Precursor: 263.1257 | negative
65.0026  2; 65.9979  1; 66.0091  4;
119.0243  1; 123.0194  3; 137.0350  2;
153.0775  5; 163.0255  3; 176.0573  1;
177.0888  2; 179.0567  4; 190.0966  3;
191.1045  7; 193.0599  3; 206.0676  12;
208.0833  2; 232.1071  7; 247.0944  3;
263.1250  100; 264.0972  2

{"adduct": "[M-H]-", "neutral_mass": "264.1335", "candidate_formulas": "C16H18F2O (+1.5 ppm), C11H16N6O2 (-1.9 ppm), C13H19F3O2 (-2.8 ppm), C6H16F4N6O (+3.0 ppm); 6 CHNOPSFCl formulas within 5 ppm", "formula": "C11H16N6O2", "smiles": "COCc1cc(=O)n2[nH]c(N3CCNCC3)nc2n1", "instrument": "Orbitrap ID-X", "collision_energy": "merged NCE 20/60"}
